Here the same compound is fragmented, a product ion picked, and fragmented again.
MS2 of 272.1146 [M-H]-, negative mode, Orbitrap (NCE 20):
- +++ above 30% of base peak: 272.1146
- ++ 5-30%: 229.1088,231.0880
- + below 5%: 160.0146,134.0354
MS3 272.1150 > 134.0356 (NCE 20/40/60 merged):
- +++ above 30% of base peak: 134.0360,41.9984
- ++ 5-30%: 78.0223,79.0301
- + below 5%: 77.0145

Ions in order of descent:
C13H14N5O2- -(C7H10N2O)-> C6H4N3O-
Formula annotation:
C13H15N5O2
What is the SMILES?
Cc1noc(-c2ccc(NC(=O)N3CCCC3)cn2)n1
